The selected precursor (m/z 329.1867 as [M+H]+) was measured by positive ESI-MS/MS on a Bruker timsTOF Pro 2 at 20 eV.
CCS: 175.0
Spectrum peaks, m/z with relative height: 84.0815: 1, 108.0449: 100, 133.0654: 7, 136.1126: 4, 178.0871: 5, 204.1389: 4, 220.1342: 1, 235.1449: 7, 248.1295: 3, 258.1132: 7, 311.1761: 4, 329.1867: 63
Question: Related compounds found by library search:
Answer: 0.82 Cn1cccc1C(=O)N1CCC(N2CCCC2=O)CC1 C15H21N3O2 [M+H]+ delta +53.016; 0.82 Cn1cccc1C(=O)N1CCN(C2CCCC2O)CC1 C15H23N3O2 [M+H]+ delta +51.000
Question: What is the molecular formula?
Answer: C19H24N2O3
Question: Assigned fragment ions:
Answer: 311.1761 C19H23N2O2+, 258.1132 C15H16NO3+, 235.1449 C13H19N2O2+, 204.1389 C13H18NO+, 178.0871 C10H12NO2+, 136.1126 C9H14N+, 133.0654 C9H9O+, 108.0449 C6H6NO+
Question: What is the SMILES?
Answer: c1(C(=O)N2CC(COc3ccccc3)OC(C)(C)C2)cccn1C
